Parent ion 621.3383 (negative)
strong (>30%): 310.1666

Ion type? [2M-H]-. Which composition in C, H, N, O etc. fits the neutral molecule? C16H25NO5. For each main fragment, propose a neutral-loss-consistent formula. 310.1666 C16H24NO5-. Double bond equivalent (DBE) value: 5. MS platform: Bruker timsTOF Pro 2. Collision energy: 20 eV. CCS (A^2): 247.0.
